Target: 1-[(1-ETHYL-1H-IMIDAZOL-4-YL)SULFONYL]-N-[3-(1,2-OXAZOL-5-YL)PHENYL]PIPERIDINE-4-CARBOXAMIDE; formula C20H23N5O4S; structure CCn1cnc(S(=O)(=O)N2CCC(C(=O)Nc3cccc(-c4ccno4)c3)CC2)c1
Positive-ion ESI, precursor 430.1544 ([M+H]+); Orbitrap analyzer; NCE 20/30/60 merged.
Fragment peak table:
tall, > 30 % at m/z 177.0325, 188.0485, 242.0959, 270.0910, 430.1551.
medium, 5–30 % at m/z 82.0646, 127.0320, 145.0427.
